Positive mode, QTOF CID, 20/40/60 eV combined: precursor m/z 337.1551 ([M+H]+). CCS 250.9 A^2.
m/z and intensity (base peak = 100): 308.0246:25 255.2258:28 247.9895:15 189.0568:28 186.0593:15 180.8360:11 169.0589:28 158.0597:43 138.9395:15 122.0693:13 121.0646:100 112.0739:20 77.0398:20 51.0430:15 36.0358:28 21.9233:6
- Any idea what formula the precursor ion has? C20H21N2O3+
- Which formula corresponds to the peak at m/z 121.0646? C8H9O+
- Diagnostic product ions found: 121.0646 = methoxybenzyl; 77.0398 = phenyl
- Molecular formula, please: C20H20N2O3
- Groups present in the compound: amide; methoxy; benzene ring; pyridine
- What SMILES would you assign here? c1(OC)ccc(CN(C)C(=O)Cn2ccc3ccccc3c2=O)cc1
- Common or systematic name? N-[(4-methoxyphenyl)methyl]-N-methyl-2-(1-oxo-1,2-dihydroisoquinolin-2-yl)acetamide
